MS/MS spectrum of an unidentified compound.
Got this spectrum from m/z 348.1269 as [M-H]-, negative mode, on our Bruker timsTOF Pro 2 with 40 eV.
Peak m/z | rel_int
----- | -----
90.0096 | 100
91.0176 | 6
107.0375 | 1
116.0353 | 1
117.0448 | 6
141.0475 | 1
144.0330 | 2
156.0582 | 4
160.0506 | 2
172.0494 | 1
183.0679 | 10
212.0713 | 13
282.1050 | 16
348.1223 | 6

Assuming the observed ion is [M-H]-, M is 348.1269 + 1.0073 = 349.1342 Da.
63 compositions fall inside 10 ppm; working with C19H16FN5O (+0.8 ppm; RDBE 14).
Consistent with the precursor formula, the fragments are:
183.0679 C10H7N4-, loss of C9H8FNO
90.0096 C4N3-, loss of C15H15FN2O
Fragment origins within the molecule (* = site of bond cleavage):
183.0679 *c1ccc(-n2ncc(C#N)c2N)cc1
90.0096 *c1c(C#N)cnn1*
Matched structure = 4-(5-amino-4-cyano-1H-pyrazol-1-yl)-N-[2-(4-fluorophenyl)ethyl]benzamide, C19H16FN5O, N#Cc1cnn(-c2ccc(C(=O)NCCc3ccc(F)cc3)cc2)c1N
